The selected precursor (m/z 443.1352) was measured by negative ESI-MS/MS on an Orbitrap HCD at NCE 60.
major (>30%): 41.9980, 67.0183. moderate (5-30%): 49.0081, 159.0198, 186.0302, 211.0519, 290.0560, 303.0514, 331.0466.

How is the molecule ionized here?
[M-H]-
Monoisotopic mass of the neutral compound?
444.1434
What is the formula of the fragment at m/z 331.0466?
C17H7N4O4-
What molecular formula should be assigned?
C24H20N4O5
Which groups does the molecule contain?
amide, lactam, benzene ring, furan
Molecular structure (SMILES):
c1cc2c(cc1-c1noc(-c3cccc(NC(=O)c4ccco4)c3)n1)N(CCC)C(=O)CO2
Which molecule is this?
N-{3-[3-(3-OXO-4-PROPYL-3,4-DIHYDRO-2H-1,4-BENZOXAZIN-6-YL)-1,2,4-OXADIAZOL-5-YL]PHENYL}FURAN-2-CARBOXAMIDE
